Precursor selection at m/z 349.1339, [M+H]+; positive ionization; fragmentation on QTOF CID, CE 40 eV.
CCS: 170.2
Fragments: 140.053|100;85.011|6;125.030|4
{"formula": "C16H20N4O3S", "fragments": "140.053 C7H10NS+, 125.030 C6H7NS+", "smiles": "CCc1nc(C(C)NC(=O)NCCc2ccc([N+](=O)[O-])cc2)cs1"}
